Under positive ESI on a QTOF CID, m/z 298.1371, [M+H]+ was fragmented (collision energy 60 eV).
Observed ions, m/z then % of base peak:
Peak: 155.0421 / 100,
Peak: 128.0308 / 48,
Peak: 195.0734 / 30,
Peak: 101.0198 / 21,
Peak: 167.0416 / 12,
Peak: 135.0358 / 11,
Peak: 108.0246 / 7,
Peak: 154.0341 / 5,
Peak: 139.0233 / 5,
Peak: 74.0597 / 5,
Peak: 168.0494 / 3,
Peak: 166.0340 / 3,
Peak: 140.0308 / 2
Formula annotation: C14H17F2N3O2
Elucidated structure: CCONC(=O)C(C(C)C)n1cnc2cc(F)c(F)cc21
Library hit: 2-(5,6-difluoro-1H-1,3-benzodiazol-1-yl)-N-ethoxy-3-methylbutanamide
